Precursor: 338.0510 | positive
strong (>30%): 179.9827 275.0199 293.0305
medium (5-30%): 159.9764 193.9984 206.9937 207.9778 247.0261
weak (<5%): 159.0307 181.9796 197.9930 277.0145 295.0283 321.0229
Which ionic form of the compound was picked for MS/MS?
[M+H]+
Candidate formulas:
C12H11ClF3N3O3 (-1.1 ppm), C7H8F5N5O5 (-2.5 ppm), C16H11N5S2 (-5.5 ppm); 99 CHNOPSFCl formulas within 10 ppm
What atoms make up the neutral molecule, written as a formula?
C12H11ClF3N3O3
Main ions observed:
293.0305 C11H9ClF3N2O2+; 275.0199 C11H7ClF3N2O+; 179.9827 C6H2ClF3N+
What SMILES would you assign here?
NC(=O)C1(NC(=O)c2ncc(C(F)(F)F)cc2Cl)CCOC1
Instrument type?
Bruker timsTOF Pro 2
Which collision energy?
20/40/60 eV combined
Collision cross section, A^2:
235.0
